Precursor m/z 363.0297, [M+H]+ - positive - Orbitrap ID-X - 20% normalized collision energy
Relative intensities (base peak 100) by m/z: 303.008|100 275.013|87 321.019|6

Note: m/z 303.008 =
C15H9Cl2N2O+
MolecularFormula:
C17H12Cl2N2O3
Is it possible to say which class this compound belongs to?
1,4-benzodiazepines
Candidate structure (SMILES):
c1cccc(C2=NC(OC(C)=O)C(=O)Nc3ccc(Cl)cc32)c1Cl
What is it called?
Lorazepam acetate
